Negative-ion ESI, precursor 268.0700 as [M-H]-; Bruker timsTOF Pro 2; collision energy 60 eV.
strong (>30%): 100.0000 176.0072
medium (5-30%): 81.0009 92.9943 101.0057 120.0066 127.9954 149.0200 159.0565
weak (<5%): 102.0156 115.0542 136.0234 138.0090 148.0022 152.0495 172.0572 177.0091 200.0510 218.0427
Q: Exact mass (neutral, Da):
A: 269.0776
Q: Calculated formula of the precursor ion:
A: C12H9F3N3O-
Q: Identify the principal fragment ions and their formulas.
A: 176.0072 C5HF3N3O-; 120.0066 C4HF3N-; 100.0000 C4F2N-
Q: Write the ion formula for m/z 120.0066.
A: C4HF3N-
Q: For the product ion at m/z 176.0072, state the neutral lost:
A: C7H8
Q: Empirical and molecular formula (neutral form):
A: C12H10F3N3O
Q: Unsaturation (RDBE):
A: 8
Q: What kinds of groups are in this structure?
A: amide, benzene ring, pyrazole, trifluoromethyl
Q: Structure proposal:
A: Cc1ccc(C(=O)Nc2cc(C(F)(F)F)n[nH]2)cc1
Q: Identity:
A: 4-methyl-N-[3-(trifluoromethyl)-1H-pyrazol-5-yl]benzamide
